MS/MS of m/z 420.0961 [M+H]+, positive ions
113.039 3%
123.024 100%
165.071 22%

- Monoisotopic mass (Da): 419.0896
- Determine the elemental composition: C21H23BrFNO2
- Peak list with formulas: 165.071 C10H10FO+, 123.024 C7H4FO+
- Chemical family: Organooxygen compounds / Carbonyl compounds
- Structure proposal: OC1(c2ccc(Br)cc2)CCN(CCCC(=O)c2ccc(F)cc2)CC1
- What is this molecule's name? bromperidol
- Instrument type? Orbitrap ID-X
- Collision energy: NCE 60%
